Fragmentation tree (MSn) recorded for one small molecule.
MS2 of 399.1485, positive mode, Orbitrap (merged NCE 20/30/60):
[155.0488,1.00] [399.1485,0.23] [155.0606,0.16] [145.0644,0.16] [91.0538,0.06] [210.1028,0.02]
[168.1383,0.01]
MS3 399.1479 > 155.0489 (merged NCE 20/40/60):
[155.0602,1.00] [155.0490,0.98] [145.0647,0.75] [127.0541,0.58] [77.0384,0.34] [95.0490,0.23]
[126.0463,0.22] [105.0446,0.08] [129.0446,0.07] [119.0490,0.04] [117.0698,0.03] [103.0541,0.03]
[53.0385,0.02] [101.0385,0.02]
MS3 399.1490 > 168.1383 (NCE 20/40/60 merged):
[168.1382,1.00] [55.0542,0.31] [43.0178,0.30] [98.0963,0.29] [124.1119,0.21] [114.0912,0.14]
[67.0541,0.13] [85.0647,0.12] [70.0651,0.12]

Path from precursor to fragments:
C20H23N4O3S+ -(C9H16N4O2S)-> C11H7O+
Question: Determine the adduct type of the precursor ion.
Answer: [M+H]+
Question: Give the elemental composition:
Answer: C20H22N4O3S
Question: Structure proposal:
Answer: Cn1cnc(S(=O)(=O)N2CCCN(C(=O)c3cccc4ccccc34)CC2)c1
